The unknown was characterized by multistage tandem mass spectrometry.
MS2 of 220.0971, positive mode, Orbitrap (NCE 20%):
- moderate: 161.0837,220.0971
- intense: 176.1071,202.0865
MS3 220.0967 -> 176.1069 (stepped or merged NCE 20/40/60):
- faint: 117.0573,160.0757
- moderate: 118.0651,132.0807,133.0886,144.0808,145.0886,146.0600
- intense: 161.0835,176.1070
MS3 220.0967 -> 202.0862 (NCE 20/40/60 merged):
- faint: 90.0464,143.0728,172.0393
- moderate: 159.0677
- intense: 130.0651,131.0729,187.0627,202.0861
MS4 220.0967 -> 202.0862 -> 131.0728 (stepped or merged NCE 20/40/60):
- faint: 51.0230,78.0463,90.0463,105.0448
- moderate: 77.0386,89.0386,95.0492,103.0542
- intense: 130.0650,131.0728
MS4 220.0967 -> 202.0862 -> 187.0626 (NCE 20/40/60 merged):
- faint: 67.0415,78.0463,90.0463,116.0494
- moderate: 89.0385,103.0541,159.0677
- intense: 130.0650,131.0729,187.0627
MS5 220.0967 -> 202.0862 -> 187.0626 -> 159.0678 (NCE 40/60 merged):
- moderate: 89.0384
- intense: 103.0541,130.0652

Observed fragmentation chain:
C12H14NO3+ -(CO2)-> C11H14NO+
C12H14NO3+ -(H2O)-> C12H12NO2+ -(C3H3O2)-> C9H9N+
C12H14NO3+ -(H2O)-> C12H12NO2+ -(CH3)-> C11H9NO2+ -(CO)-> C10H9NO+
ADDUCT	[M+H]+
FORMULA	C12H13NO3
SMILES	OC(=O)c1c(C)n(C)c2ccc(OC)cc12
